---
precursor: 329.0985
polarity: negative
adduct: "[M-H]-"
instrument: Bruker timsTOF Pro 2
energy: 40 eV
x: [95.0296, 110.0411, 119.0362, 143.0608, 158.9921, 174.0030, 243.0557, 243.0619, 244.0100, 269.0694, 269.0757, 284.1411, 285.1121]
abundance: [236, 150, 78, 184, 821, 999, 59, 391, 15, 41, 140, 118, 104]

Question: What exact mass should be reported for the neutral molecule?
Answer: 330.1050
Question: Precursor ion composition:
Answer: C14H18FN2O4S-
Question: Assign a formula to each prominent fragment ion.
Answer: 269.0757 C12H14FN2O2S-, 243.0619 C10H12FN2O2S-, 174.0030 C6H5FNO2S-, 158.9921 C6H4FO2S-, 95.0296 C6H4F-
Question: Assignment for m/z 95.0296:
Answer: C6H4F-
Question: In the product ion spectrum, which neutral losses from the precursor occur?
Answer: C2H4O2 (acetic acid) to 269.0757
Question: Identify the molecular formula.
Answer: C14H19FN2O4S
Question: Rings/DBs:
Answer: 6
Question: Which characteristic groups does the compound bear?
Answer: carboxylic acid; tertiary amine; sulfonamide; benzene ring; piperazine; aryl fluoride
Question: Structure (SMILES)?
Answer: N1(S(=O)(=O)c2ccc(F)cc2)CCN(CCCC(=O)O)CC1
